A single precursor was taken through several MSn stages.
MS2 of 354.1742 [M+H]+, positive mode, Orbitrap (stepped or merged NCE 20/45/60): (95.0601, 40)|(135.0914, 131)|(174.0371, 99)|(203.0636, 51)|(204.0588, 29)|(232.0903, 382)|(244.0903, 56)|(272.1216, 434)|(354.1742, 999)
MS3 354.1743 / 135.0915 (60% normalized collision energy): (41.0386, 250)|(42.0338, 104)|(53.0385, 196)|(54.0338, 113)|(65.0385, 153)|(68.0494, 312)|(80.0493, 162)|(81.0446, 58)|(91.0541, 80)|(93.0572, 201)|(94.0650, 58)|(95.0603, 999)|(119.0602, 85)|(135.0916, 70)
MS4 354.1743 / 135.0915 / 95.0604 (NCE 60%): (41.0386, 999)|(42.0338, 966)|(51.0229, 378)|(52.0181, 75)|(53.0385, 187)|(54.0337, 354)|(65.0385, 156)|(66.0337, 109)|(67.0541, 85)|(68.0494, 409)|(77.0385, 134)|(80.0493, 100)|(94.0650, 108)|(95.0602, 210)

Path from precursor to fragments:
C19H24N5S+, minus C11H13N3S gives C8H11N2+, minus C3H4 gives C5H7N2+
Write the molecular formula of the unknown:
C19H23N5S
Output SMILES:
Cc1cnn(CC2CN(c3nc(C)nc4sc5c(c34)CCCC5)C2)c1
